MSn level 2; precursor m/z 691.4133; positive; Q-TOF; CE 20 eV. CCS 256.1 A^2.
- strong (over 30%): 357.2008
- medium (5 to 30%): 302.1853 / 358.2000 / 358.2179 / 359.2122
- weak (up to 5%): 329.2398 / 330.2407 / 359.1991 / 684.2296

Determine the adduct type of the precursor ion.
[2M+Na]+
What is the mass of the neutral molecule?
334.2117
Top-ranked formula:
C16H26N6O2
